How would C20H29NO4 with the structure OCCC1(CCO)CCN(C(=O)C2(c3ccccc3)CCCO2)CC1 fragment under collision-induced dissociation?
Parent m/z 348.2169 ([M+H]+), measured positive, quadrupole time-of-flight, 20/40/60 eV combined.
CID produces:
- minor (0-5%): 175.076 [C11H11O2+] 156.139 [C9H18NO+] 131.086 [C10H11+] 128.063 [C10H8+]
- intermediate (5-30%): 174.149 [C9H20NO2+] 129.070 [C10H9+] 91.055 [C7H7+] 77.039 [C6H5+]
- dominant (30-100%): 348.218 [C20H30NO4+] 147.081 [C10H11O+] 105.034 [C7H5O+]
